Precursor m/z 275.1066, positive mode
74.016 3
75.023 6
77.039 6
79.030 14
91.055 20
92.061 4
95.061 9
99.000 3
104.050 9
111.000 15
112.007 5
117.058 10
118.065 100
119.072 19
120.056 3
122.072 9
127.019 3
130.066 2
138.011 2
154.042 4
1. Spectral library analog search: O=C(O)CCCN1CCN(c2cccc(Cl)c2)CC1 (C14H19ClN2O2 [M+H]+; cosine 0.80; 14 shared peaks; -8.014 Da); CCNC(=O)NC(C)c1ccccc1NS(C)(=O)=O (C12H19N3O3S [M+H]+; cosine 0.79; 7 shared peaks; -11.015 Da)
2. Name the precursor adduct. [M+H]+
3. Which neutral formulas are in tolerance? C14H15ClN4 (+2.9 ppm), C12H19O5P (+8.4 ppm), C17H13F3 (+8.7 ppm); 35 CHNOPSFCl formulas within 10 ppm
4. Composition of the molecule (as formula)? C14H15ClN4
5. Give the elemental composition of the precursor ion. C14H16ClN4+
6. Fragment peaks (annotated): 122.072 C6H8N3+, 118.065 C8H8N+, 117.058 C8H7N+, 111.000 C6H4Cl+, 104.050 C7H6N+, 79.030 C4H3N2+, 77.039 C6H5+, 75.023 C6H3+
7. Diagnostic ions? 77.039 = phenyl
8. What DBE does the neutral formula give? 9
9. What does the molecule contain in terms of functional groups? aniline nitrogen; benzene ring; piperazine; aryl chloride
10. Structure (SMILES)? C1CN(c2cccc(Cl)c2)CCN1c1cnccn1
11. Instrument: Bruker timsTOF Pro 2
12. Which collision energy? 60 eV
13. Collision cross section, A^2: 164.7
